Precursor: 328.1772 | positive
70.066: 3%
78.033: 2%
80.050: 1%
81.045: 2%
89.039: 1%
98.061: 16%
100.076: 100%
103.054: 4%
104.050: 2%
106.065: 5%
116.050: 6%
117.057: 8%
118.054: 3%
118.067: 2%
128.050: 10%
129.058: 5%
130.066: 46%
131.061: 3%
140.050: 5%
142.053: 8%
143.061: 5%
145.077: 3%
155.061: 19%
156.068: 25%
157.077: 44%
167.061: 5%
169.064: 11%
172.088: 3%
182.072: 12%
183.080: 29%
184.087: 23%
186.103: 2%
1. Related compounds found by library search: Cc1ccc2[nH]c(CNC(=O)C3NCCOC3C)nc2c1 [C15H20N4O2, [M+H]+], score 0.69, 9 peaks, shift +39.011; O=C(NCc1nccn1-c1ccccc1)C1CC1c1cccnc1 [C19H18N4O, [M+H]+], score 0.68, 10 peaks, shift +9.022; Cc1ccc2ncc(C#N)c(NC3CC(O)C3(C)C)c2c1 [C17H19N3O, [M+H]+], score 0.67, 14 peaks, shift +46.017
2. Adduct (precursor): [M+H]+
3. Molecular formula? C17H21N5O2
4. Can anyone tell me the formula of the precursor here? C17H22N5O2+
5. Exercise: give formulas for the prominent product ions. 184.087 C11H10N3+, 182.072 C11H8N3+, 157.077 C10H9N2+, 156.068 C10H8N2+, 155.061 C10H7N2+, 142.053 C9H6N2+, 100.076 C5H10NO+, 98.061 C5H8NO+
6. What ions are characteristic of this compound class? 100.076 = methylene-morpholinium
7. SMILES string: O=C(CN1CCOCC1)N1CCc2nc[nH]c2C1c1cccnc1
8. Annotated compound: 2-(morpholin-4-yl)-1-[4-(pyridin-3-yl)-3H,4H,5H,6H,7H-imidazo[4,5-c]pyridin-5-yl]ethan-1-one
9. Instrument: Bruker timsTOF Pro 2
10. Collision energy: 60 eV
11. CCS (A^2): 181.2
